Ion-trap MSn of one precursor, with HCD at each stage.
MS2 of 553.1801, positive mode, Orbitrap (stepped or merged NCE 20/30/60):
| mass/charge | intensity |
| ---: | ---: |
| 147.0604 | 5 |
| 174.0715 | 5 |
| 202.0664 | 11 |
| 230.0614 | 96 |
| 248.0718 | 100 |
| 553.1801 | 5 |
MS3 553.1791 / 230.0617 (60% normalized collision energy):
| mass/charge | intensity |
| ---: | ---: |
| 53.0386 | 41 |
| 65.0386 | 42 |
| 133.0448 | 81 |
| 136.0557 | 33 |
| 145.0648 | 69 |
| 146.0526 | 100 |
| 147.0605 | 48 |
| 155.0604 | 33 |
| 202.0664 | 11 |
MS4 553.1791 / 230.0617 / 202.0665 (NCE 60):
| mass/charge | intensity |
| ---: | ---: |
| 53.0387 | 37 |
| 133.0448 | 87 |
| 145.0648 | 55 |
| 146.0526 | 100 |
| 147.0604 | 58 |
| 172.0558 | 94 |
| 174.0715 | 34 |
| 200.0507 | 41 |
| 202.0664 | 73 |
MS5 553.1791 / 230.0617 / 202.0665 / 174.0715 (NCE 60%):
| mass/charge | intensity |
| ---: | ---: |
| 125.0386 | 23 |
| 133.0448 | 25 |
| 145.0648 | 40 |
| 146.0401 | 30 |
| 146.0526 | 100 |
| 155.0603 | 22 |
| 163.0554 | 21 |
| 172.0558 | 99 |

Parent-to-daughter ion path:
C30H23F2N6O3+, minus C17H14FN5O gives C13H9FNO2+, minus CO gives C12H9FNO+, minus CO gives C11H9FN+
How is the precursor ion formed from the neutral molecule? [M+H]+
Q: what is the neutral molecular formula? C30H22F2N6O3
Structure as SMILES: Cc1ccc(C(=O)Nc2ccc(Oc3cc4cnn(C)c4cc3-c3cn[nH]c3)c(F)c2)c(=O)n1-c1ccc(F)cc1
Which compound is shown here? Merestinib
